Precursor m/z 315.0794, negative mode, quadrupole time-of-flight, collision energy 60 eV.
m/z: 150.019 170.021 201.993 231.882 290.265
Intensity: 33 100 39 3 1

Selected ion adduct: [M-H]-. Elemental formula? C14H15F3N2OS. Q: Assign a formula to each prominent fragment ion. 201.993 C8H3F3NS-; 170.021 C8H3F3N-. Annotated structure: CC(C)(C)NC(=O)CSc1ccc(C#N)c(C(F)(F)F)c1.
